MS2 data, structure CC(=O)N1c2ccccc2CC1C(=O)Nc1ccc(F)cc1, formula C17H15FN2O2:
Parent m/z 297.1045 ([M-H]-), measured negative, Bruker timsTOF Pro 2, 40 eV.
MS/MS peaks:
mz_values = { 90.035, 110.041, 116.051, 144.046, 255.094 };
intensity_values = { 28, 999, 155, 63, 72 };
annotation = ["C6H4N-", "C6H5FN-", "C8H6N-", "C9H6NO-", "C15H12FN2O-"]
